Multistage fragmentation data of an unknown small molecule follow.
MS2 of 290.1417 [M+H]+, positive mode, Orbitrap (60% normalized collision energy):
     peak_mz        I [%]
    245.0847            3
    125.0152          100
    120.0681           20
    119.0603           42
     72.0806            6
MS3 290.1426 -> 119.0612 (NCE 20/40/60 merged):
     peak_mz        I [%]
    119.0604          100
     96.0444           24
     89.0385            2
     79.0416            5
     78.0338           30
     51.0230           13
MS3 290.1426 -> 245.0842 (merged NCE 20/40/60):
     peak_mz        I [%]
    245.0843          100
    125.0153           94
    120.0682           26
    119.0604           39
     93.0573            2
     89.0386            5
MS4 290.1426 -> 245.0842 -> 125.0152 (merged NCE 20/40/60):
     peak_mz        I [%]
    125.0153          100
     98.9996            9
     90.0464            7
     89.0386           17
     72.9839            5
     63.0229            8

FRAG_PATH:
C16H21ClN3+ -(C9H14ClN)-> C7H7N2+
C16H21ClN3+ -(C2H7N)-> C14H14ClN2+ -(C7H8N2)-> C7H6Cl+
Formula: C16H20ClN3
Class: Benzene and substituted derivatives / Benzylamines
Smiles: CN(C)CCN(Cc1ccc(Cl)cc1)c1ccccn1
Name: Chloropyramine
